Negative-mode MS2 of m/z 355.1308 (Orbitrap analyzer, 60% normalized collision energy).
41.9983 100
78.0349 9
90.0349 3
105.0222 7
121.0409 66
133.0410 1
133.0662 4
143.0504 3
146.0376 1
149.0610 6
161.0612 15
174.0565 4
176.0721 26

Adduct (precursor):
[M-H]-
Formula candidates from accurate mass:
C12H20N8O3S (+0.5 ppm), C10H22F2N8S2 (+1.1 ppm), C19H20N2O5 (+2.4 ppm); 36 CHNOPSFCl formulas within 5 ppm
What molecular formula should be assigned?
C19H20N2O5
Note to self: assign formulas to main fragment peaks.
176.0721 C10H10NO2-; 174.0565 C10H8NO2-; 161.0612 C10H9O2-; 149.0610 C9H9O2-; 121.0409 C6H5N2O-; 105.0222 C6H3NO-; 78.0349 C5H4N-; 41.9983 CNO-
Which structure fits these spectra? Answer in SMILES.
CCOc1cc2c(cc1CNC(=O)c1cccc(C(=O)O)n1)OC(C)C2
